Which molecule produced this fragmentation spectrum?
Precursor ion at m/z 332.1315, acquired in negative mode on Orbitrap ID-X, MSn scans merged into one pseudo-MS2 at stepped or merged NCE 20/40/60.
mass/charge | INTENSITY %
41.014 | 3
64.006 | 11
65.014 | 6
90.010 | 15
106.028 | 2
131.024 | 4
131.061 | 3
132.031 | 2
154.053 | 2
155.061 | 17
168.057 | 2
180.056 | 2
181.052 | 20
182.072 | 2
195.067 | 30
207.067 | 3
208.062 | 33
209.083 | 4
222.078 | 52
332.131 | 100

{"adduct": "[M-H]-", "formula": "C19H16FN5", "smiles": "c1(-n2ncc3c(NCc4ccc(F)cc4)ncnc32)ccccc1C"}
